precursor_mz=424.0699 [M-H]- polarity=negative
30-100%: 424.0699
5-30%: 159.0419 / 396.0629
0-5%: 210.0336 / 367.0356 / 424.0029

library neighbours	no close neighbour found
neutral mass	425.0769
formula	C17H14F3N5O3S
precursor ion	C17H13F3N5O3S-
fragments	159.0419 C8H6F3-
name	N-[3-(1-methyl-1H-1,2,3,4-tetrazol-5-yl)benzenesulfonyl]-2-[4-(trifluoromethyl)phenyl]acetamide
smiles	Cn1nnnc1-c1cccc(S(=O)(=O)NC(=O)Cc2ccc(C(F)(F)F)cc2)c1
instrument	Orbitrap ID-X
collision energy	NCE 20
